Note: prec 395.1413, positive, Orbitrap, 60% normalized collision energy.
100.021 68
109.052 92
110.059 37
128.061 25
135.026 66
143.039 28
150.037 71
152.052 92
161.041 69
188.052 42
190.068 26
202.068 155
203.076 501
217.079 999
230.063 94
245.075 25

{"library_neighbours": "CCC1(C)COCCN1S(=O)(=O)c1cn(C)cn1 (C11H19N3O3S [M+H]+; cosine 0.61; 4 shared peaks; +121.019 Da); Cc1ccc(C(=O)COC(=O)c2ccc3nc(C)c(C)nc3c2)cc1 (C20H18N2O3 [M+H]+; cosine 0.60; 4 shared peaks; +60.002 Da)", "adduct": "[M+H]+", "formula": "C22H22N2O3S", "smiles": "CC(=O)c1ccc(OCC(=O)NCc2sc(-c3ccccc3C)nc2C)cc1"}
